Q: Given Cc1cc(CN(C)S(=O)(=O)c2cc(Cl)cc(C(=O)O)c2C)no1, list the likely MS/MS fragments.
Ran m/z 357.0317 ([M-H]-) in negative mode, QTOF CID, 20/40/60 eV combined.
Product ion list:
msms <- data.frame(mass_to_charge = c(82.030, 125.017, 164.027, 188.978, 189.034, 206.037, 218.005, 313.042, 357.033),
  height = c(42, 13, 22, 100, 16, 11, 5, 11, 10))
CCS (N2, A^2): 172.6
